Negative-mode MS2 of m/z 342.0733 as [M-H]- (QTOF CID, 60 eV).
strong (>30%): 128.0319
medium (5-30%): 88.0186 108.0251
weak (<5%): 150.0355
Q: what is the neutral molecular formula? C14H15F2N3O3S. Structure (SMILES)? CC(C)c1noc(CS(=O)CC(=O)Nc2cc(F)ccc2F)n1.
